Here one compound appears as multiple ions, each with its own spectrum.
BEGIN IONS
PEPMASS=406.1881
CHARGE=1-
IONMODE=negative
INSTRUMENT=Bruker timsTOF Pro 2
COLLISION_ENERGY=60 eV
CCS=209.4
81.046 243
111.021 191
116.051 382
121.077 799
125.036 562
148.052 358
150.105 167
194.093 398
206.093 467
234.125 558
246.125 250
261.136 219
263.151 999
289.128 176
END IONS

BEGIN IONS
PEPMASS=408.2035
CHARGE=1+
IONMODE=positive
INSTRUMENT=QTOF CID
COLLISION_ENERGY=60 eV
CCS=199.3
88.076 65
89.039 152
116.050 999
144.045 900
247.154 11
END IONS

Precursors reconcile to 407.1954 from 406.1881 as [M-H]-; 407.1962 from 408.2035 as [M+H]+.
Formula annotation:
C22H25N5O3
MS2 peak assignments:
from the [M-H]- precursor, 150.105 C8H12N3-; 148.052 C7H6N3O-; 121.077 C7H9N2-; 116.051 C8H6N-; 81.046 C4H5N2-
Top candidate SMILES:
Cc1cc(C#N)ccc1C(=O)N1CCCC(c2n[nH]cc2C(=O)N2CCOCC2)C1
